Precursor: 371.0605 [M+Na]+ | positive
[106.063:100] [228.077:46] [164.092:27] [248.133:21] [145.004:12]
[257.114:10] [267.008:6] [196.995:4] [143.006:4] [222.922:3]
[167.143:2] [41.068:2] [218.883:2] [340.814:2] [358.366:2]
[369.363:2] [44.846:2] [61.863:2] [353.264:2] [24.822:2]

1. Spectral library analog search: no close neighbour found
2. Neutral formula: C14H18ClFN2O3S
3. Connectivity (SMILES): CNC(=O)C1CCCCN1S(=O)(=O)Cc1ccc(F)c(Cl)c1
4. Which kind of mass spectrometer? Bruker timsTOF Pro 2
5. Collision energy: 40 eV
6. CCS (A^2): 256.0
